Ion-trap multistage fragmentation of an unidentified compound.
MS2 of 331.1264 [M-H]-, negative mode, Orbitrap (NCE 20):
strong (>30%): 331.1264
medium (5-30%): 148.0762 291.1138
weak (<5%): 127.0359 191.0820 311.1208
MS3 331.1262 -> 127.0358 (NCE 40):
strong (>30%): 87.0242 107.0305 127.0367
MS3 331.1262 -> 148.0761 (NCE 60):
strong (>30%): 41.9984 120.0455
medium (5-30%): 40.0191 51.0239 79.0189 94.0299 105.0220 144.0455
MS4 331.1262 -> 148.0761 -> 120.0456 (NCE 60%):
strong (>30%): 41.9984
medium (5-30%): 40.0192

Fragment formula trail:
C18H17F2N2O2- -(C11H12N2O2)-> C7H5F2-
C18H17F2N2O2- -(C9H7F2NO)-> C9H10NO- -(C2H4)-> C7H6NO-
Formula	C18H18F2N2O2
Smiles	O=C(NCCc1cccc(F)c1F)c1cc(=O)[nH]c2c1CCCC2
